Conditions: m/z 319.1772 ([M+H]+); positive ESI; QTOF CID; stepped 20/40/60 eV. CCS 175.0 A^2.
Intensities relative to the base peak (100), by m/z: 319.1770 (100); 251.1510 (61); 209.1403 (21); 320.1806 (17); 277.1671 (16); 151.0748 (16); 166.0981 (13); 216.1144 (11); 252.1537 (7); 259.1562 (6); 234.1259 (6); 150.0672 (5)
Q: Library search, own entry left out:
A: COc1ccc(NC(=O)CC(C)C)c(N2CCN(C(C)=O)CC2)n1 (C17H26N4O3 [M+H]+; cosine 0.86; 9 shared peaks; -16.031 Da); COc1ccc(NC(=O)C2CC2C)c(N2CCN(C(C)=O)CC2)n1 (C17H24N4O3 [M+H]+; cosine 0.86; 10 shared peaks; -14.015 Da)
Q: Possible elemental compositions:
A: C16H22N4O3 (+2.3 ppm), C16H30O2S2 (+3.8 ppm), C12H26F3N2O2P (+4.8 ppm), C10H24F2N4O5 (-4.9 ppm), C16H25ClF2N2 (+7.8 ppm); 24 CHNOPSFCl formulas within 10 ppm
Q: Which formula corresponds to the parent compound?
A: C16H22N4O3
Q: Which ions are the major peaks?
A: 277.1671 C14H21N4O2+, 251.1510 C12H19N4O2+, 209.1403 C10H17N4O+
Q: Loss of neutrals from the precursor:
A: C2H2O (ketene) to 277.1671
Q: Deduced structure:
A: COc1ccc(NC(=O)C2CC2)c(N2CCN(C(C)=O)CC2)n1
